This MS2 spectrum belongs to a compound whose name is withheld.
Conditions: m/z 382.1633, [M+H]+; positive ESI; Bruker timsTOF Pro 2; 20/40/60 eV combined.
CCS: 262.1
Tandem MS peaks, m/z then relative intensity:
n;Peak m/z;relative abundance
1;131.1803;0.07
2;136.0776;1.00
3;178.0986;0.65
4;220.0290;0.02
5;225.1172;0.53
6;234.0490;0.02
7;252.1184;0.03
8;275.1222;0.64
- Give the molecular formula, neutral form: C18H19N7O3
- SMILES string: O=C1CC(C(=O)N2CCC(c3nccc(-c4cncnc4)n3)CC2)NC(=O)N1
